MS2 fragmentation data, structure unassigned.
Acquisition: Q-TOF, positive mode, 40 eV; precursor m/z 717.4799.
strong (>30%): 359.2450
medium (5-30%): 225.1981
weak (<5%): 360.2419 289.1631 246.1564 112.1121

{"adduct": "[2M+H]+", "formula": "C20H30N4O2", "smiles": "CC1(CC(=O)NC2CCN(C(=O)c3c[nH]c(C4CC4)n3)CC2(C)C)CC1", "name": "N-[1-(2-cyclopropyl-1H-imidazole-4-carbonyl)-3,3-dimethylpiperidin-4-yl]-2-(1-methylcyclopropyl)acetamide"}
